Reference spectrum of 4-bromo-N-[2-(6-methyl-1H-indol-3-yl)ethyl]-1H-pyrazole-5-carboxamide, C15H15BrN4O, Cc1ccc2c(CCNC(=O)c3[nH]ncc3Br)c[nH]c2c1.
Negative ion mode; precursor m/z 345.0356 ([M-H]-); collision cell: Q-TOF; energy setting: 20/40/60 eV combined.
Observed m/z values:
abundant (30-100%): [78.919 [Br-]	144.940 [C3H2BrN2-]	345.034 [C15H14BrN4O-]]
less abundant (5-30%): [199.090]
Collision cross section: 182.4
